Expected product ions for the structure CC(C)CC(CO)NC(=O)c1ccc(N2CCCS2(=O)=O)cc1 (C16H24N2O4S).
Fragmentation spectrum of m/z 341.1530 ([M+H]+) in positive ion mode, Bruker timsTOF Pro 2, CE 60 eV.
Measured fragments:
peak	mz	Rel. Int.	label
1	77.0388	12	C6H5+
2	78.0342	11
3	104.0502	32	C7H6N+
4	106.0654	3	C7H8N+
5	117.0581	10	C8H7N+
6	130.0662	3	C9H8N+
7	131.0739	3	C9H9N+
8	132.0454	100	C8H6NO+
9	160.0761	3	C10H10NO+
10	224.0379	13	C10H10NO3S+
